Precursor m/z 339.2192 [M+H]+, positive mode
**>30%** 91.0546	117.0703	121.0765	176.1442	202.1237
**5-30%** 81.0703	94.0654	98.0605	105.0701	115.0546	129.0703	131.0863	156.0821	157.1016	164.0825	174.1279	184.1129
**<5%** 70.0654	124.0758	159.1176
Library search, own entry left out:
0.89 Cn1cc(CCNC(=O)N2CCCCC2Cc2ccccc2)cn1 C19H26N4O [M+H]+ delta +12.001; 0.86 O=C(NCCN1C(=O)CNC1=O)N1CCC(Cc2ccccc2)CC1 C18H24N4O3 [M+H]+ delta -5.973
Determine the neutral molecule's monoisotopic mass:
338.2107
Which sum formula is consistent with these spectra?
C20H26N4O
Assign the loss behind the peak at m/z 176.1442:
C8H9N3O
From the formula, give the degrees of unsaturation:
10
Proposed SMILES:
O=C(NC1CCc2[nH]ncc2C1)N1CCCC1CCc1ccccc1
MS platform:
Bruker timsTOF Pro 2
Collision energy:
40 eV
Collision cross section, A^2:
183.8
